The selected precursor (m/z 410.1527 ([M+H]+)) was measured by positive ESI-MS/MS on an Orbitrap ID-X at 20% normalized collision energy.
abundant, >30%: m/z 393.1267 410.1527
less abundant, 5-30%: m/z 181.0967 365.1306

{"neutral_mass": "409.1460", "candidate_formulas": "C19H27ClF3NOS (+0.1 ppm), C22H23N3O3S (-1.4 ppm), C18H25ClN5O2P (+4.8 ppm); 74 CHNOPSFCl formulas within 5 ppm", "formula": "C22H23N3O3S", "fragments": "393.1267 C22H21N2O3S+, 365.1306 C21H21N2O2S+, 181.0967 C9H13N2O2+", "smiles": "NC(=O)C1CCN(C2CC(=O)N(c3ccccc3Sc3ccccc3)C2=O)CC1"}
